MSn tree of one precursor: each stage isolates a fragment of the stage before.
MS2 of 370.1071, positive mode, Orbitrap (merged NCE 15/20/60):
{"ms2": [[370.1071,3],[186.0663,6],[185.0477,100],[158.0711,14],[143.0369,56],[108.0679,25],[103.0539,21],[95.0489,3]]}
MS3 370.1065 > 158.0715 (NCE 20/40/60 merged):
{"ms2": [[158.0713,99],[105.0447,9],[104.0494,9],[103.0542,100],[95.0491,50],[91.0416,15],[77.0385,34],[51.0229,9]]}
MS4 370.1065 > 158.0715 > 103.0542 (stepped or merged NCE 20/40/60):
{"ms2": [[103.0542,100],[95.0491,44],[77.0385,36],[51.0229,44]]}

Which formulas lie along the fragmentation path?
C18H17ClN5O2+ -(C9H9ClN2O2)-> C9H8N3+ -(CHN3)-> C8H7+
{"adduct": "[M+H]+", "formula": "C18H16ClN5O2", "smiles": "CC(=O)Nc1cc(NC(=O)Cc2cnn(-c3ccccc3)n2)ccc1Cl"}
